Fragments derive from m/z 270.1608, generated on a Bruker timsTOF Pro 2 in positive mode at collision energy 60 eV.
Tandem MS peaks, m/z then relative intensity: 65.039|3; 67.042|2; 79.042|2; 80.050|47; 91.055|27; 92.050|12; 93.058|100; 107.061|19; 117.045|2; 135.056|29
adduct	[M+H]+
formula	C16H19N3O
smiles	O=C(NCCCc1ccccc1)NCc1ccncc1
